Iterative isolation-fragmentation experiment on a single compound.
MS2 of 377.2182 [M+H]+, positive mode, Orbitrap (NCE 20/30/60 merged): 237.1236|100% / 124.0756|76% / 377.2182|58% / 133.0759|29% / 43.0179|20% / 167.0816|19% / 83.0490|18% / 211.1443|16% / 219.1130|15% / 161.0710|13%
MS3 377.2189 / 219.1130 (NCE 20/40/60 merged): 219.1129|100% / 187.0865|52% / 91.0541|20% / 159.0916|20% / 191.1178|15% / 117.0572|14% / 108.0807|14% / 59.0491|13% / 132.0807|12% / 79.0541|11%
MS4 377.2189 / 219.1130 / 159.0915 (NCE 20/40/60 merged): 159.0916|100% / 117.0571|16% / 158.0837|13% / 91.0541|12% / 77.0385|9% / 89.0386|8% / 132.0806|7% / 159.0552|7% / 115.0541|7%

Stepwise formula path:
C19H29N4O4+, minus C7H14N2O2 gives C12H15N2O2+, minus C2H4O2 gives C10H11N2+
Suggest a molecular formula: C19H28N4O4. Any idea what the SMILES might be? COCCn1nc2c(c1C(=O)NCCc1nc(C)oc1C)CC(C)OC2C.
